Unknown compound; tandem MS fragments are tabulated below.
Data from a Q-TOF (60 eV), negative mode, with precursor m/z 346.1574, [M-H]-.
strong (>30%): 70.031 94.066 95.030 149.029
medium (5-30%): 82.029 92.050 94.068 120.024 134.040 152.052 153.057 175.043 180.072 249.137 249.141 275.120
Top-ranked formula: C18H22FN3O3
Library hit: N-[cyclopentyl(4-fluorophenyl)methyl]-2-(2,4-dioxo-1,3-diazinan-1-yl)acetamide
Output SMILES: O=C1CCN(CC(=O)NC(c2ccc(F)cc2)C2CCCC2)C(=O)N1
